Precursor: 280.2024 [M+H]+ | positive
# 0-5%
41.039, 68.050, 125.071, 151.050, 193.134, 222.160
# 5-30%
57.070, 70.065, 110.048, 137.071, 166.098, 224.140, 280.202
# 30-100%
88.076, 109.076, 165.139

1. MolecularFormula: C15H25N3O2
2. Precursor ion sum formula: C15H26N3O2+
3. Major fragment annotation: 224.140 C11H18N3O2+, 166.098 C8H12N3O+, 165.139 C10H17N2+, 137.071 C7H9N2O+, 109.076 C6H9N2+, 88.076 C4H10NO+, 70.065 C4H8N+, 57.070 C4H9+
4. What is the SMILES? Cc1nn(CC(C)C)c(C)c1CC(=O)N1CC(C)(O)C1
5. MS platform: Orbitrap ID-X
6. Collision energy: NCE 45%
